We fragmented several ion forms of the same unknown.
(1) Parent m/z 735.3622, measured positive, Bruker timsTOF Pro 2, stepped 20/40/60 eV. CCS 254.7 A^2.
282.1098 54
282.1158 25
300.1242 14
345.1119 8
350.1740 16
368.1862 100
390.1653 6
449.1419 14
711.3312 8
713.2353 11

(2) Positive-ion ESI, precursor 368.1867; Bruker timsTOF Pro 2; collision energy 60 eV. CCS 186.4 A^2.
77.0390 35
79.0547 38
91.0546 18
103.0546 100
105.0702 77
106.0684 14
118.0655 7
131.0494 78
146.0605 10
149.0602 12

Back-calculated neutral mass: 367.1775 from 735.3622 as [2M+H]+, 367.1794 from 368.1867 as [M+H]+.
Provide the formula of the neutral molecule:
C22H25NO4
Label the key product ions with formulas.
from the [M+H]+ precursor, 131.0494 C9H7O+, 105.0702 C8H9+, 103.0546 C8H7+, 79.0547 C6H7+, 77.0390 C6H5+
Compound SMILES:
O=C(O)c1cccc(CCNC(=O)C(OC2CCCC2)c2ccccc2)c1
